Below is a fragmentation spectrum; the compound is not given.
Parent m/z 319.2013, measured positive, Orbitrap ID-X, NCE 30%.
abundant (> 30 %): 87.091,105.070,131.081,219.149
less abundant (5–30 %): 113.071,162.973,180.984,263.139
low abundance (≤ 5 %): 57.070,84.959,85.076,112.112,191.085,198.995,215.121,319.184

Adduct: [M+H]+
Precursor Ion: C18H27N2O3+
Formula: C18H26N2O3
Smiles: Cc1ccccc1CC(=O)N1CCN(C(=O)OC(C)(C)C)CC1
